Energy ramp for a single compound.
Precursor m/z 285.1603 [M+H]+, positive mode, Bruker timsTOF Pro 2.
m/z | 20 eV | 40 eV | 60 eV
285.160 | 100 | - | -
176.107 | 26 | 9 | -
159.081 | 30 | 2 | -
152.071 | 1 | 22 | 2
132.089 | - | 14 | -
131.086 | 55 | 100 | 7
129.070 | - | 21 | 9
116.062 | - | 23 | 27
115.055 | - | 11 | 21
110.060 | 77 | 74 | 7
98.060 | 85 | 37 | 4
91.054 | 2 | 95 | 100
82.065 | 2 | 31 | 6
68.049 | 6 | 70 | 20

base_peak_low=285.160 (C17H21N2O2+); base_peak_high=91.054 (C7H7+)
What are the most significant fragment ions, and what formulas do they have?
176.107 C11H14NO+; 159.081 C11H11O+; 152.071 C8H10NO2+; 131.086 C10H11+; 129.070 C10H9+; 116.062 C9H8+; 115.055 C9H7+; 110.060 C6H8NO+
Molecular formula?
C17H20N2O2
Canonical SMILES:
Cc1noc(C)c1CNC(=O)C1CC(c2ccccc2)C1
Title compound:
N-[(3,5-dimethyl-1,2-oxazol-4-yl)methyl]-3-phenylcyclobutane-1-carboxamide
